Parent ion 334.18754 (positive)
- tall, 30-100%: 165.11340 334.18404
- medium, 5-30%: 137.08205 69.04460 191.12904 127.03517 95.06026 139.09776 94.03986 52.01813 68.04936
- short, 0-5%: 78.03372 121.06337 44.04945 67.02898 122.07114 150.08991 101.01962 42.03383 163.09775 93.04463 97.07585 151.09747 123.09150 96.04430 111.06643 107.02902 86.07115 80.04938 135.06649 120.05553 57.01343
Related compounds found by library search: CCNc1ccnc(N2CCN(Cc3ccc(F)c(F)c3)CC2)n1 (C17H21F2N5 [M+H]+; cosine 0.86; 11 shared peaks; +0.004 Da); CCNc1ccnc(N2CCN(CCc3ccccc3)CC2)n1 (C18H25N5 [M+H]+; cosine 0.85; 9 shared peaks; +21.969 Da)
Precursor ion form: [M+H]+
Monoisotopic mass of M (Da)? 333.1801
Formulas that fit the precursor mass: C16H23N5O3 (+0.5 ppm), C13H24FN5O4 (-2.9 ppm), C11H24ClN9O (+3.1 ppm); 14 CHNOPSFCl formulas within 5 ppm
Which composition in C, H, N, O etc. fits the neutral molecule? C16H23N5O3
What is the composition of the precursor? C16H24N5O3+
Write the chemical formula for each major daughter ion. 191.12904 C10H15N4+; 95.06026 C5H7N2+; 78.03372 C5H4N+; 68.04936 C4H6N+; 52.01813 C3H2N+
Neutral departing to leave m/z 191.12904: C6H9NO3
Instrument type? Orbitrap ID-X, MSn scans merged into one pseudo-MS2
Collision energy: NCE 20/40/45/60 merged
